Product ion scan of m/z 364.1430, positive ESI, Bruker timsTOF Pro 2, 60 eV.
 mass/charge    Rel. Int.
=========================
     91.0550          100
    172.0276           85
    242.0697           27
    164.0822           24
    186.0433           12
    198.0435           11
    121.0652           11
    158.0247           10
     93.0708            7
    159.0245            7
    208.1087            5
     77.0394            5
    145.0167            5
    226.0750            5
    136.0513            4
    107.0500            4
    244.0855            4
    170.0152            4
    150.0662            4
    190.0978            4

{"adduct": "[M+H]+", "candidate_formulas": "C18H22ClN3O3 (+2.1 ppm), C10H26ClN5O5S (+3.9 ppm), C14H20F3N5OS (+4.6 ppm), C14H18ClN9O (+9.5 ppm); 88 CHNOPSFCl formulas within 10 ppm", "formula": "C18H22ClN3O3", "fragments": "242.0697 C10H13ClN3O2+, 186.0433 C7H9ClN3O+, 172.0276 C6H7ClN3O+, 164.0822 C8H10N3O+, 91.0550 C7H7+", "diagnostic_ions": "91.0550 = benzyl/tropylium, 77.0394 = phenyl", "rdbe": "9", "smiles": "C(OC1CCN(c2cnn(C)c(=O)c2Cl)CC1)c1ccccc1OC"}
